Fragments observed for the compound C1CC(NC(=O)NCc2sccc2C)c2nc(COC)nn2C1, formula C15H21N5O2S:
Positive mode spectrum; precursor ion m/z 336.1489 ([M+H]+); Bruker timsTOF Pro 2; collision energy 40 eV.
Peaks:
77.0394	23
111.0270	999	C6H7S+
134.0719	38	C7H8N3+
136.0878	68	C7H10N3+
150.0909	21
151.0983	224	C7H11N4+
166.0981	276	C8H12N3O+
177.0777	304	C8H9N4O+
183.1243	31	C8H15N4O+
209.1033	29	C9H13N4O2+
244.0905	74
287.0965	28	C14H15N4OS+
CCS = 177.2
